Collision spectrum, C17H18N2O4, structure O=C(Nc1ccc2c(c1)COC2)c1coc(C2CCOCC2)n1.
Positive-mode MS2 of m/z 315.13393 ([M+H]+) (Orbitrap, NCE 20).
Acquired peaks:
84.08054:203 120.08057:725[C8H10N+] 134.05977:80[C8H8NO+] 198.07623:999 297.12494:96[C17H17N2O3+] 315.13525:863[C17H19N2O4+]
